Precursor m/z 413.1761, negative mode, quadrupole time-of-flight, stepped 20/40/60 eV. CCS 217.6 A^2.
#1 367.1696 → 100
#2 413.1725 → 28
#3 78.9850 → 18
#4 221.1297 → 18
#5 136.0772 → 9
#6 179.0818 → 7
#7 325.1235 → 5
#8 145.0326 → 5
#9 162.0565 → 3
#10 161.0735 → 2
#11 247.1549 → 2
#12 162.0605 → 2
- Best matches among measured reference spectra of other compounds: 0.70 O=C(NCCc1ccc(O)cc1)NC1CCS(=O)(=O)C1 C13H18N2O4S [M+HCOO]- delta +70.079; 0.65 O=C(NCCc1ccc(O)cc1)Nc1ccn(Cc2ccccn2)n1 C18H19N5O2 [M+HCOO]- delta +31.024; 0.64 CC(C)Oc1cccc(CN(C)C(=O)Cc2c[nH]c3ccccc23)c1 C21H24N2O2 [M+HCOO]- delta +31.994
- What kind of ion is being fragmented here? [M+HCOO]-
- Formula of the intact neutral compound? C18H28N2O4S
- Annotate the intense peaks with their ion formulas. 367.1696 C18H27N2O4S-; 221.1297 C12H17N2O2-; 179.0818 C9H11N2O2-; 136.0772 C8H10NO-; 78.9850 CH3O2S-
- Structure, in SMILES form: Cc1ccc(CNC(=O)NC2CCC(C)S(=O)(=O)C2)c(OC(C)C)c1
- Compound: 1-(6-methyl-1,1-dioxo-1lambda6-thian-3-yl)-3-{[4-methyl-2-(propan-2-yloxy)phenyl]methyl}urea
